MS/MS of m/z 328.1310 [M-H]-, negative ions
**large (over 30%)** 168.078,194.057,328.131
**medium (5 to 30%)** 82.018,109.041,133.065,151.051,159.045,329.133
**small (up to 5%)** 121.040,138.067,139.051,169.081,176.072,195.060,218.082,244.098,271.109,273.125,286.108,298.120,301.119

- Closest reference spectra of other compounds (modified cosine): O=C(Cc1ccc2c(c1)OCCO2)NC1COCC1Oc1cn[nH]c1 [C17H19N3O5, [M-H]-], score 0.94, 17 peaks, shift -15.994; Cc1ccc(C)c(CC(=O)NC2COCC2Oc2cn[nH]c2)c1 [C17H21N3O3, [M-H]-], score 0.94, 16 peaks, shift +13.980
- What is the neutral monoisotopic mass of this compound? 329.1376
- Possible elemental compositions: C17H19N3O4 (+2.2 ppm), C16H24ClNO4 (-3.4 ppm), C12H28ClN3OS2 (+6.2 ppm); 46 CHNOPSFCl formulas within 10 ppm
- Formula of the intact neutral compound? C17H19N3O4
- Give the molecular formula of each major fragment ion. 194.057 C8H8N3O3-, 168.078 C7H10N3O2-, 159.045 C10H7O2-, 151.051 C7H7N2O2-, 138.067 C6H8N3O-, 133.065 C9H9O-, 109.041 C5H5N2O-, 82.018 C3H2N2O-
- Calculate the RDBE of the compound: 10
- SMILES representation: O=C(Cc1ccc2c(c1)COC2)NC1COCC1Oc1cn[nH]c1
- Instrument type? Bruker timsTOF Pro 2
- Energy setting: 20 eV
- Collision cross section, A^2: 176.1
